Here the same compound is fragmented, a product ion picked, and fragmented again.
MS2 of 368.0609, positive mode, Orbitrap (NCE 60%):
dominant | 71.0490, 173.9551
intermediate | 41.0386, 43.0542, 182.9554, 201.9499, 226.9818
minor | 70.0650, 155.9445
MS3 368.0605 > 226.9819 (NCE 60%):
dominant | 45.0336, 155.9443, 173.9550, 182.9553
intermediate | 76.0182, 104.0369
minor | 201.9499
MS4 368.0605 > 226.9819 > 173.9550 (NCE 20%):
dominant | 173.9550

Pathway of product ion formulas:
C15H19BrN3O3+ -(C7H11NO2)-> C8H8BrN2O+ -(C3H3N)-> C5H5BrNO+
ADDUCT: [M+H]+
FORMULA: C15H18BrN3O3
NAME: 1-(5-bromopyridine-2-carbonyl)-4-(oxolane-2-carbonyl)piperazine
SMILES: O=C(c1ccc(Br)cn1)N1CCN(C(=O)C2CCCO2)CC1
